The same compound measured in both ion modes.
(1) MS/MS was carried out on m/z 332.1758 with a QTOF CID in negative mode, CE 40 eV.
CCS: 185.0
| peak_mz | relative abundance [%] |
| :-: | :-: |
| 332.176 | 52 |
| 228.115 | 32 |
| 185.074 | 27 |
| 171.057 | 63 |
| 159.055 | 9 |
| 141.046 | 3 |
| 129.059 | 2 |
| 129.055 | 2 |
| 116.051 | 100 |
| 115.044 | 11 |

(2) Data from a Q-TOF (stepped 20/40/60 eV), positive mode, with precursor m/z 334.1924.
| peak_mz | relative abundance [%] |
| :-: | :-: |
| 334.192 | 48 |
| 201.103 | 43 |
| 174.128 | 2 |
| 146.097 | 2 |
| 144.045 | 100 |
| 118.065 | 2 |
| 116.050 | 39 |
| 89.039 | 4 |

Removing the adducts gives 333.1831 from 332.1758 as [M-H]-, 333.1851 from 334.1924 as [M+H]+.
{"formula": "C21H23N3O", "fragments": "from the [M-H]- precursor, 228.115 C13H14N3O-; 185.074 C11H9N2O-; 171.057 C10H7N2O-; 116.051 C8H6N-; 115.044 C8H5N-", "smiles": "c1ccc2c(c1)CCN(CCCNC(=O)c1ccc3cc[nH]c3c1)C2"}
